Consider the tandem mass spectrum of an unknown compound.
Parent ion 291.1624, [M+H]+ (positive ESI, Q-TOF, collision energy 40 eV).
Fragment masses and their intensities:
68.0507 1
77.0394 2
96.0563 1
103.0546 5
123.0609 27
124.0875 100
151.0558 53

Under [M+H]+, neutral M equals 291.1624 - 1.0073 = 290.1551 Da.
Accurate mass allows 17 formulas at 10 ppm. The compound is C15H19FN4O (+2.9 ppm, 8 rings plus double bonds).
Fragment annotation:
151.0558 C9H8FO+, loss of C6H12N4
123.0609 C8H8F+, loss of C7H12N4O
103.0546 C8H7+, loss of C7H13FN4O
Pieces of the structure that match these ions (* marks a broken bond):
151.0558 *C(=O)c1cc(C)c(F)c(C)c1
123.0609 *c1cc(C)c(F)c(C)c1
103.0546 *c1cc(C)c(*)c(C)c1
Compound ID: N-[2-(4,5-dimethyl-4H-1,2,4-triazol-3-yl)ethyl]-4-fluoro-3,5-dimethylbenzamide; molecular formula C15H19FN4O; SMILES Cc1cc(C(=O)NCCc2nnc(C)n2C)cc(C)c1F
